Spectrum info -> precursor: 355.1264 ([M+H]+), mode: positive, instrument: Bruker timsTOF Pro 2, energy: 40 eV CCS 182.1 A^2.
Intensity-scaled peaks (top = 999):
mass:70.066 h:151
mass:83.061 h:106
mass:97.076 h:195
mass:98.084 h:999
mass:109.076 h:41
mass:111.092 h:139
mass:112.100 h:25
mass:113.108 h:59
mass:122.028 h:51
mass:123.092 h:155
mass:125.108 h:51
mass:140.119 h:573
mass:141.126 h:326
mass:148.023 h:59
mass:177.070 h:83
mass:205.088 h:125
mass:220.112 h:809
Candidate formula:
C15H22N4O2S2
SMILES:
c1ccc2sc(CN3CCN(CCNS(C)(=O)=O)CC3)nc2c1
Which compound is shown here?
N-(2-{4-[(1,3-benzothiazol-2-yl)methyl]piperazin-1-yl}ethyl)methanesulfonamide
